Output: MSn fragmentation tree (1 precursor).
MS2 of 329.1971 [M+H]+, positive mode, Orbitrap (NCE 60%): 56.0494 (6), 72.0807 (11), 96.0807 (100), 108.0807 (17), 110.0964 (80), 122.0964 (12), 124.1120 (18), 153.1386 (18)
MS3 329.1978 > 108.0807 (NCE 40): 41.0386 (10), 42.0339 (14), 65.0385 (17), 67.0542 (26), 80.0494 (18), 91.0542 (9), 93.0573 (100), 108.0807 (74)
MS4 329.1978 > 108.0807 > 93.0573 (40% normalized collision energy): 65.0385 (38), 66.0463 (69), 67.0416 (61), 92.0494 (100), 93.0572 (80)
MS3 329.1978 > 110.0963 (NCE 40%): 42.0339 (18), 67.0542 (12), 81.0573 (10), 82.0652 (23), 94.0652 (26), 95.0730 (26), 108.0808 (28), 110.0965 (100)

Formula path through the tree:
C18H25N4O2+ -(C11H15N3O2)-> C7H10N+ -(CH3)-> C6H7N+
C18H25N4O2+ -(C11H13N3O2)-> C7H12N+
Empirical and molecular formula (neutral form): C18H24N4O2
Translate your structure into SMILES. COc1ccc(-c2noc(C(C)N3CCC4(CCNC4)C3)n2)cc1
